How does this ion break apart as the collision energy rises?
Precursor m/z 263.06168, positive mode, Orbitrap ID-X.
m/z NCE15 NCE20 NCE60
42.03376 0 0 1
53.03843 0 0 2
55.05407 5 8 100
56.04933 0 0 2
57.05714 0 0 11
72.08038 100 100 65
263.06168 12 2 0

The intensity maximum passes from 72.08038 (C4H10N+) at low energy to 55.05407 (C4H7+) at high energy.
Q: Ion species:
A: [M+H]+
Q: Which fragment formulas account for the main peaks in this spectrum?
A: 72.08038 C4H10N+, 57.05714 C3H7N+, 55.05407 C4H7+
Q: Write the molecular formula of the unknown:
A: C10H15ClN2O2S
Q: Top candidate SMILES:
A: CC(C)(CN)NS(=O)(=O)c1ccccc1Cl
